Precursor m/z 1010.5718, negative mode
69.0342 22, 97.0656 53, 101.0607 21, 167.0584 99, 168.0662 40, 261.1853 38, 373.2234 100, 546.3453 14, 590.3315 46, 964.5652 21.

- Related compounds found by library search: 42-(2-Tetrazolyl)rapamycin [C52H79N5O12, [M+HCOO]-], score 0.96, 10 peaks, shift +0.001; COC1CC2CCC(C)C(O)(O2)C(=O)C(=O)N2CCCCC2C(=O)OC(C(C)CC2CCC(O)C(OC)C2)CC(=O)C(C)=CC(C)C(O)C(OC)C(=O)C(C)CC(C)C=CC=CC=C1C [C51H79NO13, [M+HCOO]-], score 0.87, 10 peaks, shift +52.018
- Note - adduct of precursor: [M+HCOO]-
- Molecular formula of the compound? C52H79N5O12
- Best-matching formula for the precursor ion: C53H80N5O14-
- Major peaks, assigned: 964.5652 C52H78N5O12-
- What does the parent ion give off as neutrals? CH2O2 (formic acid from the adduct) to 964.5652
- What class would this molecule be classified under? Macrolide lactams
- Name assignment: Zotarolimus
- Resolved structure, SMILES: COC1CC2CCC(C)C(O)(O2)C(=O)C(=O)N2CCCCC2C(=O)OC(C(C)CC2CCC(n3cnnn3)C(OC)C2)CC(=O)C(C)C=C(C)C(O)C(OC)C(=O)C(C)CC(C)C=CC=CC=C1C
- MS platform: Orbitrap ID-X, MSn scans merged into one pseudo-MS2
- Collision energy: NCE 15/20/40/60 merged
